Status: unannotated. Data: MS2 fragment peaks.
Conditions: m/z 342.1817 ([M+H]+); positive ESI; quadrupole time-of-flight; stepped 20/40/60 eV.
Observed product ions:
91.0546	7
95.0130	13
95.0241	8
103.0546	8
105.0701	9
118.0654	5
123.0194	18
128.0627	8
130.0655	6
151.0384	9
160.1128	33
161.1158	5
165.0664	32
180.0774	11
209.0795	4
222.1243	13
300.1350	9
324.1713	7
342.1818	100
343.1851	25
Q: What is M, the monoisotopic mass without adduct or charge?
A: 341.1739
Q: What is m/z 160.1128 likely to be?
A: C11H14N+
Q: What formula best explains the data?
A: C19H23N3O3
Q: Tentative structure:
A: CCCn1nc(C(=O)N2CC(C)OC(c3ccccc3)C2)ccc1=O
